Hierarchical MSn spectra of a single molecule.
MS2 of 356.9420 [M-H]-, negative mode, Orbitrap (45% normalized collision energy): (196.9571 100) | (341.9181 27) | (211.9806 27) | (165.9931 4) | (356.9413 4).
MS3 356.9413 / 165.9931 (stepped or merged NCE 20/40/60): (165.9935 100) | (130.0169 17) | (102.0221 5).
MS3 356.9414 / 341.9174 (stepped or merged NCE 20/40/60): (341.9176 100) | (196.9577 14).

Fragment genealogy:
C14H8Cl3N2OS-, minus C7H5Cl2S gives C7H3ClN2O-
C14H8Cl3N2OS-, minus CH3 gives C13H5Cl3N2OS-
Formula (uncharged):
C14H9Cl3N2OS
Report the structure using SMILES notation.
CSc1nc2cc(Oc3cccc(Cl)c3Cl)c(Cl)cc2[nH]1
Name:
Triclabendazole
